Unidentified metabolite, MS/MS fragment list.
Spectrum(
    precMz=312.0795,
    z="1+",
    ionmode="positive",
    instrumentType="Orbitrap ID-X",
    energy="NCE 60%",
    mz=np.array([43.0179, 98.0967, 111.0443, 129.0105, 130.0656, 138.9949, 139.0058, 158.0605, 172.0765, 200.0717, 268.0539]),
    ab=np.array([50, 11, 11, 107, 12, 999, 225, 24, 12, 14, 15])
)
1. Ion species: [M+H]+
2. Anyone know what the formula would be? C18H14ClNO2
3. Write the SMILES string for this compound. CC(=O)c1c(C)c(C(=O)c2ccc(Cl)cc2)n2ccccc12
